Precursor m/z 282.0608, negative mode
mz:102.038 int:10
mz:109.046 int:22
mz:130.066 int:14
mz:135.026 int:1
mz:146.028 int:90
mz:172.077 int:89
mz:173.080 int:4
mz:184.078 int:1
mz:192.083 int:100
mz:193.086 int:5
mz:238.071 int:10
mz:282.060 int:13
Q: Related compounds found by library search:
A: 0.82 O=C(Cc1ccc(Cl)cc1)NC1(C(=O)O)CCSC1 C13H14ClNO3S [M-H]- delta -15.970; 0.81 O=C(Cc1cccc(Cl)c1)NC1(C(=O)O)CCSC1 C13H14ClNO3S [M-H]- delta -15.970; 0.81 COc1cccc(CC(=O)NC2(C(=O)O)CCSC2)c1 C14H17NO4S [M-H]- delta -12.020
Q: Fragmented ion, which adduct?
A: [M-H]-
Q: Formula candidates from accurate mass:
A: C13H14FNO3S (+0.8 ppm), C8H18ClN5S2 (-4.0 ppm), C16H13NO2S (+4.9 ppm), C10H13ClF3N3O (-6.5 ppm); 34 CHNOPSFCl formulas within 10 ppm
Q: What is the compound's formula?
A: C13H14FNO3S
Q: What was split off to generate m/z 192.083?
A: C2H2O2S
Q: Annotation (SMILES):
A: O=C(Cc1ccccc1F)NC1(C(=O)O)CCSC1
Q: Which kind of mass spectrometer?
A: Bruker timsTOF Pro 2
Q: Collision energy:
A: 20 eV
Q: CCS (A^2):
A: 229.9
